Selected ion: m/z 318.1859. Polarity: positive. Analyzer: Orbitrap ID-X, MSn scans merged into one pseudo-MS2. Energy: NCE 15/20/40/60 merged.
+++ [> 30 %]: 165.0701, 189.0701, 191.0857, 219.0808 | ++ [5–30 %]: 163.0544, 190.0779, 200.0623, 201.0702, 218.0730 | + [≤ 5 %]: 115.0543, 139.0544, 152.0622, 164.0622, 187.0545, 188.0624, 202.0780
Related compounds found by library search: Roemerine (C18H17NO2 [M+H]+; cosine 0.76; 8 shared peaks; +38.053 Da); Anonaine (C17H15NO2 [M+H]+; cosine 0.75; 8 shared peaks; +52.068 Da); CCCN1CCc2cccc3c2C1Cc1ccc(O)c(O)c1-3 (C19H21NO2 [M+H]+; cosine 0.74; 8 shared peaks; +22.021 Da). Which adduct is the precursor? [M+H]+. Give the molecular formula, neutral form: C22H23NO. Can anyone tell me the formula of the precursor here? C22H24NO+. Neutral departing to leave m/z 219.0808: C6H13N. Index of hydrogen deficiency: 12. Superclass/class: Indanones. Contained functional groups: ketone; secondary amine; benzene ring. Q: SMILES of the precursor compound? O=C1C(=Cc2ccccc2)C(NC2CCCCC2)c2ccccc21. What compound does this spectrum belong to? (E/Z)-BCI.
